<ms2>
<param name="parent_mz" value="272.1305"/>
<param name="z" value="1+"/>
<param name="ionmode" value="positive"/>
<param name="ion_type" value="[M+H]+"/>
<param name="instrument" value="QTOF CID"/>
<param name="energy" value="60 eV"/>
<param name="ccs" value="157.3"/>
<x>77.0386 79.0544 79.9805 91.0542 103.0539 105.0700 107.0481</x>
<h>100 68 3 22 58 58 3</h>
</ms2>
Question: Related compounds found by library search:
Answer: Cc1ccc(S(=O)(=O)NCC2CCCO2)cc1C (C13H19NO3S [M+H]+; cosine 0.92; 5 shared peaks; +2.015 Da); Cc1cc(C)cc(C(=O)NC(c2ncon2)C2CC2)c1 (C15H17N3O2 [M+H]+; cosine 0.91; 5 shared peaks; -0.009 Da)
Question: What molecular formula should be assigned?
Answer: C13H21NO3S
Question: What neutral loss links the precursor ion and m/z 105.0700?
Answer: C5H13NO3S
Question: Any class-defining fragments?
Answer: 77.0386 = phenyl
Question: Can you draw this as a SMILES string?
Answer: C(CC)(CCO)NS(=O)(=O)c1cc(C)ccc1C
